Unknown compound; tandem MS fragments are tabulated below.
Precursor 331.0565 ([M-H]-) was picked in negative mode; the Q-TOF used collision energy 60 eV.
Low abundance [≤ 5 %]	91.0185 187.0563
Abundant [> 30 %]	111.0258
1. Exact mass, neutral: 332.0631
2. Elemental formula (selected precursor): C16H12FN2O3S-
3. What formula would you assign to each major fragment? 187.0563 C12H8FO-, 111.0258 C6H4FO-
4. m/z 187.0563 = C12H8FO-
5. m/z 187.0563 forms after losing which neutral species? C4H4N2O2S
6. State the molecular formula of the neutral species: C16H13FN2O3S
7. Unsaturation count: 11
8. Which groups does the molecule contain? nitrile, sulfonamide, benzene ring, aryl fluoride
9. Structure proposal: O=S(=O)(NC1(C#N)CC1)c1ccc(Oc2cccc(F)c2)cc1
